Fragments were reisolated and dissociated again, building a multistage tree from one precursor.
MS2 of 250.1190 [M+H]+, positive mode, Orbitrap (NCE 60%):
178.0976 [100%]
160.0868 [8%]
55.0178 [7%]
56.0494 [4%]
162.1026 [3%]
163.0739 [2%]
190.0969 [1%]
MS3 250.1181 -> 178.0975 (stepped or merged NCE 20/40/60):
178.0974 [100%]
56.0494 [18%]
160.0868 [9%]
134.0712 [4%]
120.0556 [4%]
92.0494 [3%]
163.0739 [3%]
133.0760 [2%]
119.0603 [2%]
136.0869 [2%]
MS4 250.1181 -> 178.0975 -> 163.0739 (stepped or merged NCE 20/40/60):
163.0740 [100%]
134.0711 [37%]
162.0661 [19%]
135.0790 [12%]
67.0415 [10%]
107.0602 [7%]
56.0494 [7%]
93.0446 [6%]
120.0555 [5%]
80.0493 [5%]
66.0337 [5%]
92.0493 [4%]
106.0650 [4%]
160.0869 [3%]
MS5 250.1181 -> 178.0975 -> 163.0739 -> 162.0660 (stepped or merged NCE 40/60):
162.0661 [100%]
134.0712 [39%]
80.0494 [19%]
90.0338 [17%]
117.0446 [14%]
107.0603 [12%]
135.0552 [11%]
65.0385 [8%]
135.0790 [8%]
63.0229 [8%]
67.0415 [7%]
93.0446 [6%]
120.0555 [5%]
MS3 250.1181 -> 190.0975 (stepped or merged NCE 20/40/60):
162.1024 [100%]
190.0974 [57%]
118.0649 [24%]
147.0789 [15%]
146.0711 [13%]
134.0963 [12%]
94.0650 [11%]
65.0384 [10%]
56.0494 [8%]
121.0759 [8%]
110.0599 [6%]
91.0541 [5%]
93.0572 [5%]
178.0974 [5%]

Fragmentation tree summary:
C12H16N3O3+ -(C3H4O2)-> C9H12N3O+ -(CH3)-> C8H9N3O+ -(H)-> C8H8N3O+
C12H16N3O3+ -(C2H4O2)-> C10H12N3O+
{"formula": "C12H15N3O3", "smiles": "Cc1cc(=O)n(CCC(=O)O)c2nn(C)c(C)c12"}
